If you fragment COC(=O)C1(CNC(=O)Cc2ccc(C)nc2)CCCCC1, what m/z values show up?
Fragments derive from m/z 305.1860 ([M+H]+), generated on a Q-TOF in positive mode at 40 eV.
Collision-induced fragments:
productMz: 67.054, ab: 26, id: C5H7+
productMz: 77.039, ab: 24, id: C6H5+
productMz: 79.055, ab: 21, id: C6H7+
productMz: 95.086, ab: 294, id: C7H11+
productMz: 106.066, ab: 319, id: C7H8N+
productMz: 107.074, ab: 264, id: C7H9N+
productMz: 112.113, ab: 259, id: C7H14N+
productMz: 121.077, ab: 41, id: C7H9N2+
productMz: 134.061, ab: 1000, id: C8H8NO+
productMz: 151.087, ab: 441, id: C8H11N2O+
productMz: 163.087, ab: 77, id: C9H11N2O+
productMz: 245.165, ab: 46, id: C15H21N2O+
